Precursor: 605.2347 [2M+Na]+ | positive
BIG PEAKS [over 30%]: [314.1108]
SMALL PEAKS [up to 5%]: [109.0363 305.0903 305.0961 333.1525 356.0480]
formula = C14H17N3O4
instrument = Bruker timsTOF Pro 2
collision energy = 40 eV
ccs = 244.8
